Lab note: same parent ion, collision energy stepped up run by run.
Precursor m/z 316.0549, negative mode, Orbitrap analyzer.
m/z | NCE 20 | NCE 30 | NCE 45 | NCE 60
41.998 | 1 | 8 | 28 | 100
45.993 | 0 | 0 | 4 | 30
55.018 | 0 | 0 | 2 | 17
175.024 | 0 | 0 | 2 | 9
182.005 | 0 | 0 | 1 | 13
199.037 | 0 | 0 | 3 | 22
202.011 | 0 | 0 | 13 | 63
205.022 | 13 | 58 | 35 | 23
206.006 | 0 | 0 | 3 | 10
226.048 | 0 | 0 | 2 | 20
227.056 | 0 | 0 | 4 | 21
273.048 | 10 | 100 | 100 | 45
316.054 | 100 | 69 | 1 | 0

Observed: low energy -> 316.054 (C12H9F3N3O4-) base peak; high energy -> 41.998 (CNO-) base peak.
1. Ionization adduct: [M-H]-
2. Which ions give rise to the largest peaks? 273.048 C11H8F3N2O3-; 227.056 C11H8F3NO-; 226.048 C11H7F3NO-; 55.018 C3H3O-; 45.993 NO2-; 41.998 CNO-
3. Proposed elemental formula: C12H10F3N3O4
4. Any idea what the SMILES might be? CC1(C)NC(=O)N(c2ccc([N+](=O)[O-])c(C(F)(F)F)c2)C1=O
5. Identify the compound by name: nilutamide
